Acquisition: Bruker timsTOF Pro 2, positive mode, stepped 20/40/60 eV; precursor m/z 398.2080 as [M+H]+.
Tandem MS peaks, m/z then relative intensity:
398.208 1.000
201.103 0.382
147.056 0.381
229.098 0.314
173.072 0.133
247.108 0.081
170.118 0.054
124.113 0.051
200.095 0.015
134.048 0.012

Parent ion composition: C22H28N3O4+. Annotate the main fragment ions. 229.098 C13H13N2O2+; 201.103 C12H13N2O+; 173.072 C10H9N2O+; 170.118 C9H16NO2+; 147.056 C8H7N2O+; 124.113 C8H14N+. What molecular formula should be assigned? C22H27N3O4. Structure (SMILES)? O=C(O)C1CC2CCCCC2N1C(=O)C1CCN(c2nc3ccccc3o2)CC1.
